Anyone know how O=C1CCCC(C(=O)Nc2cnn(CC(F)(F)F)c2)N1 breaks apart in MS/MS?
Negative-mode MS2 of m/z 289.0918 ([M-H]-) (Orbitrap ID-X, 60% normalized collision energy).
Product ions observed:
41.9983 = 13% CNO-
67.0301 = 6% C3H3N2-
68.9957 = 4% CF3-
81.0336 = 3%
94.0412 = 2% C4H4N3-
96.0456 = 10% C5H6NO-
97.0209 = 12%
108.0205 = 100% C4H2N3O-
125.0159 = 5%
